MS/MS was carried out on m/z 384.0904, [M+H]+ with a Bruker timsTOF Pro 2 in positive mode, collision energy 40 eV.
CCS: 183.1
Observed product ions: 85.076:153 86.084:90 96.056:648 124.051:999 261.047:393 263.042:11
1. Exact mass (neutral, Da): 383.0819
2. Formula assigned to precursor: C15H19ClN5O3S+
3. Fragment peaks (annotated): 261.047 C10H14ClN2O2S+, 124.051 C5H6N3O+, 96.056 C4H6N3+, 86.084 C4H10N2+, 85.076 C4H9N2+
4. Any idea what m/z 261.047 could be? C10H14ClN2O2S+
5. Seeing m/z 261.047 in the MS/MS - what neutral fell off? C5H5N3O
6. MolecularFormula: C15H18ClN5O3S
7. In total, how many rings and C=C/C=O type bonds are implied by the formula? 9
8. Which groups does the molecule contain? amide; sulfonamide; benzene ring; piperazine; aryl chloride
9. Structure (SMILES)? O=C(CCc1nnc[nH]1)N1CCN(S(=O)(=O)c2ccc(Cl)cc2)CC1
